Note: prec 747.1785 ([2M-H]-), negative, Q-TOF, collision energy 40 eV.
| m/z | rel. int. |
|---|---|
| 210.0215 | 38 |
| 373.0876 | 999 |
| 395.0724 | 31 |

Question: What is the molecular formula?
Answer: C18H18N2O5S
Question: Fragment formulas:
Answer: 210.0215 C9H8NO3S-
Question: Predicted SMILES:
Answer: CCc1ccc(C(=O)O)cc1NS(=O)(=O)c1ccc2c(c1)CCC(=O)N2
